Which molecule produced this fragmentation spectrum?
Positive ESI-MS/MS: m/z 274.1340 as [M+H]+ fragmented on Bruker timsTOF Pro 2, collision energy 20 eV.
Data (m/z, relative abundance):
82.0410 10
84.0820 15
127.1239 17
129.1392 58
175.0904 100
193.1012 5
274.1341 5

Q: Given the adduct [M+H]+, what is the neutral mass? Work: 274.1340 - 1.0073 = 273.1267 Da.
formula_candidates=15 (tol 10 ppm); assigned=C10H19N5O2S; error=+2.8 ppm; rdbe=4
Annotated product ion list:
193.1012 C7H17N2O2S+, loss of C3H3N3
175.0904 C7H15N2OS+, loss of C3H5N3O
129.1392 C7H17N2+, loss of C3H3N3O2S
127.1239 C7H15N2+, loss of C3H5N3O2S
84.0820 C5H10N+, loss of C5H10N4O2S; tetrahydropyridinium (piperidine type)
82.0410 C3H4N3+, loss of C7H16N2O2S
All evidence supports C10H19N5O2S with the connectivity CN(C)C1CCCN(S(=O)(=O)c2cnnn2C)C1.
